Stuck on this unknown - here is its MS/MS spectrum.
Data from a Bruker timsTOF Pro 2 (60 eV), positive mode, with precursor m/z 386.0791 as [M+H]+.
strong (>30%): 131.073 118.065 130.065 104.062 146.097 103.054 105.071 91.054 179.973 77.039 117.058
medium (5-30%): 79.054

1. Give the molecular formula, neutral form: C16H14F3N3O3S
2. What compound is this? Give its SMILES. CC(NC(=O)c1csc(C(F)(F)F)n1)c1cccc(N2CCOC2=O)c1
